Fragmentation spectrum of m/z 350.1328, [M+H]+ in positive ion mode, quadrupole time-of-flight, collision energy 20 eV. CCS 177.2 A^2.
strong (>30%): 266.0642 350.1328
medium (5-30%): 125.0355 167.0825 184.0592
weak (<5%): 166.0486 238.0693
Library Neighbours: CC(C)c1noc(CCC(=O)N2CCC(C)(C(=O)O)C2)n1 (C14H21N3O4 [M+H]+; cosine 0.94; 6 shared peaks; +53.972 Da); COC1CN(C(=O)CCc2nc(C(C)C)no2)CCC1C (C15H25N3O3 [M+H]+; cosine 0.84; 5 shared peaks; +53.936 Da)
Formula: C14H18F3N3O4
Fragments: 184.0592 C6H9F3NO2+
Smiles: OC(=O)C1CN(C(=O)CCc2nc(C(C)C)no2)CC1C(F)(F)F
